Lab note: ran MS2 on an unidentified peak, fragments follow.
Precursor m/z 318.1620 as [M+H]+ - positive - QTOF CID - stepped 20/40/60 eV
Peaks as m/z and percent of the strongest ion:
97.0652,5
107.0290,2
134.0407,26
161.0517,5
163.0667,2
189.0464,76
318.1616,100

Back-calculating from [M+H]+, 318.1620 - 1.0073 yields a neutral mass of 317.1547 Da.
Only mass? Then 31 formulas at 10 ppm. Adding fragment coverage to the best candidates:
C18H24NO2P +0.8 ppm, 75%
C17H20FN3O2 +2.4 ppm, 100%
C12H23N5O3S +8.1 ppm, 100%
Peak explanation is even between C17H20FN3O2 and C12H23N5O3S. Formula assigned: C17H20FN3O2 (+2.4 ppm, RDBE 9).
Product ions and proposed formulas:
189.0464 C10H6FN2O+, loss of C7H15NO
161.0517 C9H6FN2+, loss of C8H15NO2
97.0652 C6H9O+, loss of C11H12FN3O
These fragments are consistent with 1-(4-fluorophenyl)-N-methyl-N-[(oxan-3-yl)methyl]-1H-imidazole-5-carboxamide, C17H20FN3O2 (C1COCC(CN(C)C(=O)c2cncn2-c2ccc(F)cc2)C1).
